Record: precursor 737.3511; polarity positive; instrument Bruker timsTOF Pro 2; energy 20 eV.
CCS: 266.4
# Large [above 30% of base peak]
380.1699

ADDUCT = [2M+Na]+
FORMULA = C18H23N5O3
FRAGMENTS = 380.1699 C18H23N5NaO3+
